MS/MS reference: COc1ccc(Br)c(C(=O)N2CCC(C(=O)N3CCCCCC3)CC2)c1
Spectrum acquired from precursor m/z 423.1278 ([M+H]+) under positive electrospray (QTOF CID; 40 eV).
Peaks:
| mz | Int. (%) |
| ----- | ----- |
| 100.113 | 23 |
| 184.960 | 7 |
| 212.956 | 100 |
| 296.028 | 6 |
